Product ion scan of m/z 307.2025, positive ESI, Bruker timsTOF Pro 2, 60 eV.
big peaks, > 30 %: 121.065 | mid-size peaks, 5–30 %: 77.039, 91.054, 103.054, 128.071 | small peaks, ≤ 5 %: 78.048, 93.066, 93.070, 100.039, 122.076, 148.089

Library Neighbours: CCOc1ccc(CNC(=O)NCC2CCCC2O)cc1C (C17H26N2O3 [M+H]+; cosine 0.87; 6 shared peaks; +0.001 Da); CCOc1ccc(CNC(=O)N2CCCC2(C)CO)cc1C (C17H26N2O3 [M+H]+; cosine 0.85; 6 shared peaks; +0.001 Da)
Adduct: [M+H]+
Formula: C17H26N2O3
Smiles: CCCOc1ccc(CNC(=O)N(C)C2CCOC2)c(C)c1
